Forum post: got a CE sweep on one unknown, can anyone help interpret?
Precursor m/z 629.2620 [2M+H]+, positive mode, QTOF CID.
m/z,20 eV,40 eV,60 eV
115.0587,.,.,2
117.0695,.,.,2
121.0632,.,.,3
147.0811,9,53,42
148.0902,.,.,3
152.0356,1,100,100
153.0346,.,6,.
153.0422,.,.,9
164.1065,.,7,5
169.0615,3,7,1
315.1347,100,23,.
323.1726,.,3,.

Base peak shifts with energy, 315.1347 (C17H19N2O4+) first, then 152.0356 (C7H6NO3+) at the top of the ramp.
formula: C17H18N2O4
smiles: COc1cccc(C2CC2NC(=O)c2c[nH]c(=O)cc2OC)c1
